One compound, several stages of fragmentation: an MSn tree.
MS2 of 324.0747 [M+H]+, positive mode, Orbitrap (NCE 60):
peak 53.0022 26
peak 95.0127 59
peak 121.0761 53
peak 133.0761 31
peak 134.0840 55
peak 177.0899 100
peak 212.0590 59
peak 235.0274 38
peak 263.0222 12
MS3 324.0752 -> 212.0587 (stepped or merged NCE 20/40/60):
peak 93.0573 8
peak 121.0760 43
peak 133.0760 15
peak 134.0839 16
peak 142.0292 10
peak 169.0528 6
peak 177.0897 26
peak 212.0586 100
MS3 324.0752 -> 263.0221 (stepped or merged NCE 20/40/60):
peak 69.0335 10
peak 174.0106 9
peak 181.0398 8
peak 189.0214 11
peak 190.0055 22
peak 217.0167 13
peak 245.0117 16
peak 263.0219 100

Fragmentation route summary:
C14H15ClN3O4+ -(C5H4O3)-> C9H11ClN3O+
C14H15ClN3O4+ -(C2H7NO)-> C12H8ClN2O3+
FORMULA: C14H14ClN3O4
SMILES: C1(C(=O)O)(C(=O)Nc2ccc(Cl)c(N3CCNC3=O)c2)CC1
